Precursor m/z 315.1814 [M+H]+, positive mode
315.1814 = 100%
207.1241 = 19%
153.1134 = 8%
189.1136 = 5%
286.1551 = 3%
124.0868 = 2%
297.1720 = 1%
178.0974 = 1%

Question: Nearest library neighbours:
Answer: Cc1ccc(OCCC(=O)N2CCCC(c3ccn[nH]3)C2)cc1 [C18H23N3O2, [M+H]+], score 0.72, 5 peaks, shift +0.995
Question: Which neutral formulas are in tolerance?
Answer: C17H22N4O2 (-0.5 ppm), C9H24ClFN8O (-1.4 ppm), C11H28Cl2N6 (-3.6 ppm), C16H26O6 (+3.8 ppm), C14H28F2O3S (+4.5 ppm); 16 CHNOPSFCl formulas within 5 ppm
Question: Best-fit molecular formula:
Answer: C17H22N4O2
Question: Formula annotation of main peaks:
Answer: 286.1551 C16H20N3O2+, 207.1241 C10H15N4O+, 189.1136 C10H13N4+, 153.1134 C7H13N4+
Question: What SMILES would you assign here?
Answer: [nH]1ncc(NC(=O)CCOc2cccc(C)c2)c1C1CCNC1
Question: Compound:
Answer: 3-(3-methylphenoxy)-N-[5-(pyrrolidin-3-yl)-1H-pyrazol-4-yl]propanamide
Question: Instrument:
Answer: Orbitrap ID-X
Question: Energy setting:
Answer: 20% (normalized)
